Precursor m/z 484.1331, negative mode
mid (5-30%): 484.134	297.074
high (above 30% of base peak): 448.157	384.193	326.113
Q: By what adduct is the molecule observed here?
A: [M+Cl]-
Q: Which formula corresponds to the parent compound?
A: C21H27N3O6S
Q: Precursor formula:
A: C21H27ClN3O6S-
Q: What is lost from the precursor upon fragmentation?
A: ClH (hydrogen chloride) to 448.157
Q: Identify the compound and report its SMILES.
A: CCOc1cc(C(=O)Nc2ccc3c(c2)N(C)S(=O)(=O)N3C)cc(OCC)c1OCC
Q: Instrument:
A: Orbitrap ID-X
Q: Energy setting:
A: stepped or merged NCE 15/20/60
